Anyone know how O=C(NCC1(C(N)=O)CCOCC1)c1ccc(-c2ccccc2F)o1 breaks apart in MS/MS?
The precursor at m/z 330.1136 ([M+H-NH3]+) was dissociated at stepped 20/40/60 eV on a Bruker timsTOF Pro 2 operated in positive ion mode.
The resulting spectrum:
dominant: 133.045 [C9H6F+]; 189.035 [C11H6FO2+]; 302.119 [C17H17FNO3+]
intermediate: 97.065 [C6H9O+]; 206.062 [C11H9FNO2+]; 272.108 [C16H15FNO2+]; 330.114 [C18H17FNO4+]
minor: 218.062 [C12H9FNO2+]
